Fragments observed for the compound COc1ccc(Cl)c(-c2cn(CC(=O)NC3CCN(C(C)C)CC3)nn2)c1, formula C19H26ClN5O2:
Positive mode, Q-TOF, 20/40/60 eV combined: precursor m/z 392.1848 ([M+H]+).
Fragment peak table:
82.0654=30[C5H8N+] 110.0967=26[C7H12N+] 112.0760=16[C6H10NO+] 126.0917=16[C7H12NO+] 126.1281=22[C8H16N+] 169.1340=100[C9H17N2O+] 184.1576=24 392.1858=71[C19H27ClN5O2+]
Collision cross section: 200.2
